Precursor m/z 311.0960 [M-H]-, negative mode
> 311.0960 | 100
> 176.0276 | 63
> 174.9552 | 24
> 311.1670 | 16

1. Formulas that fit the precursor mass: C14H18FN2O3P (-2.0 ppm), C8H17F5N4OS (-3.4 ppm), C16H16N4OS (-3.9 ppm), C10H15F3N4O4 (-4.0 ppm), C17H22Cl2O (-4.8 ppm); 26 CHNOPSFCl formulas within 5 ppm
2. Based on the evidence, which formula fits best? C16H16N4OS
3. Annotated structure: Cc1ccc(C)n1CC(=O)Nc1nc(-c2ccccn2)cs1
4. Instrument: Orbitrap ID-X
5. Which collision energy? 20% (normalized)
